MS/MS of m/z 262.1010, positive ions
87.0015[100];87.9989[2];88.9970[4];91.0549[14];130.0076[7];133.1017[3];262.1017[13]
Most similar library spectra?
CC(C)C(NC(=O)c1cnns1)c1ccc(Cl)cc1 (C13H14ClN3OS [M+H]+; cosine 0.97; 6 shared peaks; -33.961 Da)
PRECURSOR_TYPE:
[M+H]+
Exact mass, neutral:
261.0936
Which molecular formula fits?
C13H15N3OS
Diagnostic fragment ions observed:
91.0549 = benzyl/tropylium
Report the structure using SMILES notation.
CCCC(NC(=O)c1cnns1)c1ccccc1
Instrument:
Bruker timsTOF Pro 2
CE:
20 eV
CCS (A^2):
165.2
